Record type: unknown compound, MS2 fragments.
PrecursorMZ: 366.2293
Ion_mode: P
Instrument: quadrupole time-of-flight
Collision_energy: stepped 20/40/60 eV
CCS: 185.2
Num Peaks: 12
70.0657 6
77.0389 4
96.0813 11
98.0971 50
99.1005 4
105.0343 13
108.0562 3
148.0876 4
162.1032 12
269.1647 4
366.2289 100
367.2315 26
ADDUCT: [M+H]+
FORMULA: C21H27N5O
SMILES: O=C(c1ccccc1)N1CCC(CN2CCC(Nc3cccnn3)CC2)C1
